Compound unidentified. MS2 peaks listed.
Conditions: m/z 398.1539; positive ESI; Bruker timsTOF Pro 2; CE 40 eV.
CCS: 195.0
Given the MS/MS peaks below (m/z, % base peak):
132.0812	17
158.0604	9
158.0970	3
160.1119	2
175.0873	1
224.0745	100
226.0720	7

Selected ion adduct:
[M+H]+
Enter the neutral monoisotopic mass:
397.1460
Annotated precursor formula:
C21H24N3O3S+
Name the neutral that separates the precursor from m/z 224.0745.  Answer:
C10H10N2O
Formula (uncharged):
C21H23N3O3S
Rings/DBs:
12
Report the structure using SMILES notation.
Cc1[nH]c2ccccc2c1C(=O)NC(C)c1ccc(N2CCCS2(=O)=O)cc1
